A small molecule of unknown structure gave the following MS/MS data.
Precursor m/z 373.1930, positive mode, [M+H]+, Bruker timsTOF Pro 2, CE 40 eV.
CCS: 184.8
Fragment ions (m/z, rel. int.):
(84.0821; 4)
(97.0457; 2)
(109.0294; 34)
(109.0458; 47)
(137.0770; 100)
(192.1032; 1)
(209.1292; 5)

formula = C21H25FN2O3
groups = amide, benzene ring, piperidine, furan, aryl fluoride
smiles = Cc1occc1C(=O)NC1CCN(C(=O)C(C)(C)c2cccc(F)c2)CC1
